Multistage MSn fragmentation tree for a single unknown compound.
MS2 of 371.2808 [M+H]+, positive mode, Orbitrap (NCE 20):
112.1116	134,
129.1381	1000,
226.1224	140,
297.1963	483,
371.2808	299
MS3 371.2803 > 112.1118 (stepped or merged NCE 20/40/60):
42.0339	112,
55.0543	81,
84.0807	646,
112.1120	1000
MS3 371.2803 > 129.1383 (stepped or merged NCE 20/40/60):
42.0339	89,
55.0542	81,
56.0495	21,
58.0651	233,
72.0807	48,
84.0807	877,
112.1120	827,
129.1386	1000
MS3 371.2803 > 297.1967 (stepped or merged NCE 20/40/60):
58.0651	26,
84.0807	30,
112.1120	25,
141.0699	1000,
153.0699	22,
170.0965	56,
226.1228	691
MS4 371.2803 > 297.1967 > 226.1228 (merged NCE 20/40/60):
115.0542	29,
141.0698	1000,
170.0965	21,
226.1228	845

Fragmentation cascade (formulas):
C22H35N4O+ -(C15H21N3O)-> C7H14N+
C22H35N4O+ -(C15H18N2O)-> C7H17N2+
C22H35N4O+ -(C3H10N2)-> C19H25N2O+ -(C4H9N)-> C15H16NO+
Assigned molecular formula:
C22H34N4O
Which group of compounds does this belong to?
Naphthalenes
Candidate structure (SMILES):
NCCCNCCCCNCCCNC(=O)Cc1cccc2ccccc12
Record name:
Naspm
